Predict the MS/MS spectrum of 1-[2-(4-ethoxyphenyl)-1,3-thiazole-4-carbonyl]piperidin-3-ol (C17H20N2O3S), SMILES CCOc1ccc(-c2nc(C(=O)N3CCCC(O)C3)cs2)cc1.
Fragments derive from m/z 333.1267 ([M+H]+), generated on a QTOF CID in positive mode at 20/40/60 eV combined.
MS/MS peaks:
S [30-100%]: 232.043 [C12H10NO2S+], 333.127 [C17H21N2O3S+], 132.045, 84.081 [C5H10N+]
M [5-30%]: 204.049 [C11H10NOS+], 160.076, 119.037, 176.017 [C9H6NOS+]
